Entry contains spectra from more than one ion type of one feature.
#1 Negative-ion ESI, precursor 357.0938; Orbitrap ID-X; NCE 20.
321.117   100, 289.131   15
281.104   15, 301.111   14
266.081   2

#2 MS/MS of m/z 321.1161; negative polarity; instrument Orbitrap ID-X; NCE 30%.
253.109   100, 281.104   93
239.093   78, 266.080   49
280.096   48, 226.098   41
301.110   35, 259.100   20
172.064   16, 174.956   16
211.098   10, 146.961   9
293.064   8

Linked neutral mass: 322.1244 from 357.0938 as [M+Cl]-, 322.1234 from 321.1161 as [M-H]-
What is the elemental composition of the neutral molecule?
C15H16F2N4O2
Fragment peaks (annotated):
from the [M+Cl]- precursor, 321.117 C15H15F2N4O2-; 301.111 C15H14FN4O2-; 281.104 C15H13N4O2-
Which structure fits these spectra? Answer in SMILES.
CC(=O)Nc1cc(C(=O)Nc2cnn(C)c2C(F)F)ccc1C
So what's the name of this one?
N-[5-(difluoromethyl)-1-methyl-1H-pyrazol-4-yl]-3-acetamido-4-methylbenzamide
